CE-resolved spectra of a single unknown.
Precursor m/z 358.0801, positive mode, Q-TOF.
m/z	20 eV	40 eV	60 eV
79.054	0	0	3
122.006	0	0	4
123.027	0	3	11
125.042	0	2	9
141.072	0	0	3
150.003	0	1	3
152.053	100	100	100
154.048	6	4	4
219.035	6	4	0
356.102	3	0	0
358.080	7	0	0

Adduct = [M+H]+
Fragments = 152.053 C8H10NS+; 123.027 C7H7S+
Formula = C16H15N5OS2
Smiles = Cn1c(=O)c2sccc2n2c(CN3CCc4sccc4C3)nnc12
